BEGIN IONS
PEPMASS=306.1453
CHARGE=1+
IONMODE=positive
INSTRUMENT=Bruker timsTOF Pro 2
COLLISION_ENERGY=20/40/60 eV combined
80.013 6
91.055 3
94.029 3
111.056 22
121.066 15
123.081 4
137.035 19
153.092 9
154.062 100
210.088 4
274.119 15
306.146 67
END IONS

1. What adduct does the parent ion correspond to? [M+H]+
2. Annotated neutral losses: CH4O (methanol) to 274.119
3. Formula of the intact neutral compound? C15H19N3O4
4. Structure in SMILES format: CCc1ccc(C(COC)NC(=O)c2ccc(=O)n(C)n2)o1
